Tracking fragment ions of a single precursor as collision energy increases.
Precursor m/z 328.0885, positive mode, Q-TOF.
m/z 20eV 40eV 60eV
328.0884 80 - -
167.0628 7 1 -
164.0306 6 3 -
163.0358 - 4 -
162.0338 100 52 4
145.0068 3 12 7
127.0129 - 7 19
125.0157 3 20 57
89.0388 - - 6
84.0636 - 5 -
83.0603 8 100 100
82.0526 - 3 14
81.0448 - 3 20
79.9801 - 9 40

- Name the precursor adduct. [M+H]+
- Provide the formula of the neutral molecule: C14H18ClN3O2S
- Write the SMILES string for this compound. c1(S(=O)(=O)NC(c2ccc(Cl)cc2)C(C)C)cnn(C)c1
- Putative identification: N-[1-(4-chlorophenyl)-2-methylpropyl]-1-methyl-1H-pyrazole-4-sulfonamide
